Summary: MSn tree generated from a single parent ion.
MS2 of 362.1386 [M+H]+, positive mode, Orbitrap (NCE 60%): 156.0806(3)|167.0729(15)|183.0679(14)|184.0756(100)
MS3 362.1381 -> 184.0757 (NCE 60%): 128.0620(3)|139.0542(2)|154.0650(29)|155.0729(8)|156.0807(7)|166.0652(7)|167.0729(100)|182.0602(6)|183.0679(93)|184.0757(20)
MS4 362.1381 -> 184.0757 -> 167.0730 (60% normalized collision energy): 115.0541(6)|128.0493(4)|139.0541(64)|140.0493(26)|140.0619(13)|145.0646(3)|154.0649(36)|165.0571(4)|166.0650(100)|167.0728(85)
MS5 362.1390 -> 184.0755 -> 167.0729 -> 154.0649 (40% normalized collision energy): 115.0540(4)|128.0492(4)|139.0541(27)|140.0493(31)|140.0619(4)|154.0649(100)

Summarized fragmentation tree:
C22H20NO4+ -(C10H10O3)-> C12H10NO+ -(HO)-> C12H9N+ -(CH)-> C11H8N+
{"formula": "C22H19NO4", "name": "bisacodyl", "smiles": "c1ccnc(C(c2ccc(OC(C)=O)cc2)c2ccc(OC(C)=O)cc2)c1"}
